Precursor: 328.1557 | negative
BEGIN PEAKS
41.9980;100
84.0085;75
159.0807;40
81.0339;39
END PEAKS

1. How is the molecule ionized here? [M-H]-
2. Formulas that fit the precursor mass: C19H23NO4 (+0.8 ppm), C12H29ClN3O3P (-1.6 ppm), C16H24FNO5 (-2.7 ppm), C14H24ClN5O2 (+3.4 ppm), C20H24FNS (+4.9 ppm); 18 CHNOPSFCl formulas within 5 ppm
3. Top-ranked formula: C19H23NO4
4. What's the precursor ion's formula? C19H22NO4-
5. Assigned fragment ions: 84.0085 C3H2NO2-, 81.0339 C5H5O-, 41.9980 CNO-
6. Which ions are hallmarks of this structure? 41.9980 = cyanate
7. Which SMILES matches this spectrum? Cc1ccc(C(O)CNC(=O)C2(c3ccccc3)CCOCC2)o1
8. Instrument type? Orbitrap ID-X
9. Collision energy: NCE 60
